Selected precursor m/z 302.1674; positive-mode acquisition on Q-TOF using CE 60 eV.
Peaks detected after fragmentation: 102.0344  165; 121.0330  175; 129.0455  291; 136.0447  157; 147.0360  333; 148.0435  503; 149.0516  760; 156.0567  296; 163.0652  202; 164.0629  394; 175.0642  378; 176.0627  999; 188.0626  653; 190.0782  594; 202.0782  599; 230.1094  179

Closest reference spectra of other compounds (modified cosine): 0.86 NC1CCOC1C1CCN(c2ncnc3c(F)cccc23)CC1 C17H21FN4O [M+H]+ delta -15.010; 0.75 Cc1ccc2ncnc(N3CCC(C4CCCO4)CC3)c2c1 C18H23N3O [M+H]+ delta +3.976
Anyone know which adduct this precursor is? [M+H]+
Molecular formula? C17H20FN3O
Key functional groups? benzene ring, piperidine, pyrimidine, aryl fluoride
Which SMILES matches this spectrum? Fc1cccc2c(N3CCCC(OCC4CC4)C3)ncnc12
